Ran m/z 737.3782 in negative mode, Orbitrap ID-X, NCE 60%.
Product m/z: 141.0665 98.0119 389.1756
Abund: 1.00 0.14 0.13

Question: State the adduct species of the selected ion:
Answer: [M-H]-
Question: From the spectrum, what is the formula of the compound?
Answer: C40H50N8O6
Question: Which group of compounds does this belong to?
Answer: Carboxylic acids and derivatives / Amino acids, peptides, and analogues
Question: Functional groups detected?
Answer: amide; methoxy; carbamate; benzene ring; pyrrolidine; imidazole
Question: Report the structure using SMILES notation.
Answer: c1cc(-c2ccc(-c3cnc(C4CCCN4C(=O)C(NC(=O)OC)C(C)C)[nH]3)cc2)ccc1-c1cnc(C2CCCN2C(=O)C(NC(=O)OC)C(C)C)[nH]1
Question: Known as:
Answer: Daclatasvir
